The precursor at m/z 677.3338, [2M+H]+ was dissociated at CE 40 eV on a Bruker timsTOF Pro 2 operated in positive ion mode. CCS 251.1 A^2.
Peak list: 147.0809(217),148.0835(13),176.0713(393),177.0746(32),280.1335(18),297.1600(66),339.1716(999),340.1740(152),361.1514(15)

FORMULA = C20H22N2O3
SMILES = CC(=O)NCc1cccc(C(=O)NCCc2ccc3c(c2)CCO3)c1
